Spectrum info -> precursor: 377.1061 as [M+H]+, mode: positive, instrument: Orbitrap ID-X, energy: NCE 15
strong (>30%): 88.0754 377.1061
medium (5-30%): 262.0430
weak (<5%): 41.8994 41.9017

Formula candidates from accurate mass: C18H18FN2O4P (0.0 ppm), C19H18ClFN2O3 (-0.5 ppm), C13H13FN10OS (+2.6 ppm); 75 CHNOPSFCl formulas within 5 ppm. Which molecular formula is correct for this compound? C19H18ClFN2O3. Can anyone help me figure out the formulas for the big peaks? 262.0430 C14H10ClFNO+, 88.0754 C4H10NO+. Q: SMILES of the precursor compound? O=C(Nc1ccc(CC(=O)N2CCOCC2)cc1)c1ccc(F)cc1Cl.
